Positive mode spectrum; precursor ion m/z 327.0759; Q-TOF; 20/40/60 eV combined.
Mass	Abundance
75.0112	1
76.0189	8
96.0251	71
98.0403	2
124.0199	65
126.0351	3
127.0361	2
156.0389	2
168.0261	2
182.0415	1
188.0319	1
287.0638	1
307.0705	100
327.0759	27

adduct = [M+H]+
neutral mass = 326.0678
precursor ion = C15H11F4N2O2+
fragments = 307.0705 C15H10F3N2O2+; 124.0199 C6H3FNO+
neutral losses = FH (hydrogen fluoride) to 307.0705
formula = C15H10F4N2O2
rdbe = 10
groups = amide; benzene ring; pyridine; trifluoromethyl; aryl fluoride
smiles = O=C(c1cncc(F)c1)N1CCOc2ccc(C(F)(F)F)cc21
